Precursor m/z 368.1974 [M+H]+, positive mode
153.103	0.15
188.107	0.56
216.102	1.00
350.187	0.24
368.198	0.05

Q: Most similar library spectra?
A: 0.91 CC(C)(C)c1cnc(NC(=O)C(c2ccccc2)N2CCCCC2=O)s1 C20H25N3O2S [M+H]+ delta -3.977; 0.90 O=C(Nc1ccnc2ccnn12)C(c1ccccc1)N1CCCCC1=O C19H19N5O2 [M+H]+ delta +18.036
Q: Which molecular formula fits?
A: C21H25N3O3
Q: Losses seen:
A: H2O (water) to 350.187
Q: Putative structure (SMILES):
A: COCCc1ccnc(NC(=O)C(c2ccccc2)N2CCCCC2=O)c1
Q: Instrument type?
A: Bruker timsTOF Pro 2
Q: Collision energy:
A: 20 eV
Q: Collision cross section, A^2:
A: 192.7
